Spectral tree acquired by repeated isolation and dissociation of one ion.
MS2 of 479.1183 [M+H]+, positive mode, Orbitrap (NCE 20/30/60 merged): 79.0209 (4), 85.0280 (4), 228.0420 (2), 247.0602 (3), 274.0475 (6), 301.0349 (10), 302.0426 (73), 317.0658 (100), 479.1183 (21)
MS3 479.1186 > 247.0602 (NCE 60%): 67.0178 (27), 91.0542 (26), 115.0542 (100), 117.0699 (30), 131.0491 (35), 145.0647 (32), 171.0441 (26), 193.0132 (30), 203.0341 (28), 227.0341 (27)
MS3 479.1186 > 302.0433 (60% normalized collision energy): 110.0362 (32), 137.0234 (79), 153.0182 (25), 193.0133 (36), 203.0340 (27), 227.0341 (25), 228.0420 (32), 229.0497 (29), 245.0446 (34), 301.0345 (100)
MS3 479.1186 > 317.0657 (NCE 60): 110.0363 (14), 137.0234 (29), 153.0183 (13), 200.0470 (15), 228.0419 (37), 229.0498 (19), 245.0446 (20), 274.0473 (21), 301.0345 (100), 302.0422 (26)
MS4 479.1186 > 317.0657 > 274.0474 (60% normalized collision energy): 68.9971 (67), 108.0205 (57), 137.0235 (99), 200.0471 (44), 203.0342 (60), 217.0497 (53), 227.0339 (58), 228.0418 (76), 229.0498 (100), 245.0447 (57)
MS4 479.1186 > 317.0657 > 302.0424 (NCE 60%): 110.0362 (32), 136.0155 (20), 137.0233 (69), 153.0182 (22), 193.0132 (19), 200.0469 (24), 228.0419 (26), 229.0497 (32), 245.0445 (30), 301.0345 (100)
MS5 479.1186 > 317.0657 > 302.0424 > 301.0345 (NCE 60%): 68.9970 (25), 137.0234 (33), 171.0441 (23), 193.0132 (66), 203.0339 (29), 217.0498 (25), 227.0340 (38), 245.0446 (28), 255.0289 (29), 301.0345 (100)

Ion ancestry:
C22H23O12+ -(C7H13O5)-> C15H10O7+
C22H23O12+ -(C6H10O5)-> C16H13O7+ -(C2H3O)-> C14H10O6+
C22H23O12+ -(C6H10O5)-> C16H13O7+ -(CH3)-> C15H10O7+ -(H)-> C15H9O7+
{"formula": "C22H22O12", "class": "Flavonoid glycosides", "smiles": "COc1c(-c2ccc(O)c(OC3OC(CO)C(O)C(O)C3O)c2)oc2cc(O)cc(O)c2c1=O"}
